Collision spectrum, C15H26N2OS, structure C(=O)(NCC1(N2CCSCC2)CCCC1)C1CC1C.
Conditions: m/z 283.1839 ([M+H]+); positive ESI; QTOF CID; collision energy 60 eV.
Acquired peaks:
strong (>30%): 81.070 [C6H9+] 83.049 [C5H7O+] 79.054 [C6H7+] 98.097 [C6H12N+] 104.053 [C4H10NS+] 76.022 [C2H6NS+]
medium (5-30%): 77.039 [C6H5+]
weak (<5%): 100.076 [C5H10NO+]
